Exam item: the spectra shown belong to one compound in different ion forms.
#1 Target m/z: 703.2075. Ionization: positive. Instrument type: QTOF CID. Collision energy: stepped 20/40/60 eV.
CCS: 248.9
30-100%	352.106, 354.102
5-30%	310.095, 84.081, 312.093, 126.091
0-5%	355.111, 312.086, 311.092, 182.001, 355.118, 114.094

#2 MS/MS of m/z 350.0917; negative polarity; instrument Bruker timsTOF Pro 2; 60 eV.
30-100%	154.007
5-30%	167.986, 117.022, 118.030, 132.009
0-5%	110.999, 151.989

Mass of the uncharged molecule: 351.1001 from 703.2075 as [2M+H]+; 351.0990 from 350.0917 as [M-H]-.
Give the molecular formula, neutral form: C16H18ClN3O4. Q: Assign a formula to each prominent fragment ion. from the [M-H]- precursor, 167.986 C7H3ClNO2-; 154.007 C7H5ClNO-; 132.009 C7H2NO2-; 118.030 C7H4NO-. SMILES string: o1c(=O)n(CC(=O)NC2CCN(C(C)=O)CC2)c2ccc(Cl)cc12.
